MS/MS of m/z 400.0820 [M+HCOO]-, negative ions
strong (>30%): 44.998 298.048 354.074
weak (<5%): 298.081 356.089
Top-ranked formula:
C17H14ClN5O2
Deduced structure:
O=c1c2cnc3nc(-c4ccc(Cl)cc4)nn3c2ccn1CCCO
Instrument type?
Orbitrap ID-X
CE:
20% (normalized)
